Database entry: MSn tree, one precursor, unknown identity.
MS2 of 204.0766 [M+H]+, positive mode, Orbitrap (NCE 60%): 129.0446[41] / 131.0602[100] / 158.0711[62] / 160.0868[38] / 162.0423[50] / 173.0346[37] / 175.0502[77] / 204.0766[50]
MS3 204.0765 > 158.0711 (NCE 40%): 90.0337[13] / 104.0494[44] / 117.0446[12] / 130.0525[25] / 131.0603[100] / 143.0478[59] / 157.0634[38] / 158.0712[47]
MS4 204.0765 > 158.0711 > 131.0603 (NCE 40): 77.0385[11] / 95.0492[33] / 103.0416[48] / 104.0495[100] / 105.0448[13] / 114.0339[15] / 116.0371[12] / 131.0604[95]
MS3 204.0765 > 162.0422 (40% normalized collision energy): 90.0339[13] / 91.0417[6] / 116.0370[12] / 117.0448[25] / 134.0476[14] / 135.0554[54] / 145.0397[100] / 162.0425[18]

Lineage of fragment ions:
C10H10N3O2+ -(CH2O2)-> C9H8N3+ -(CHN)-> C8H7N2+
C10H10N3O2+ -(C2H4N)-> C8H6N2O2+
Question: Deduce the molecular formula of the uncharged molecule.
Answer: C10H9N3O2
Question: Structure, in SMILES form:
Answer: c1cc2c(NC)ncnc2cc1C(=O)O
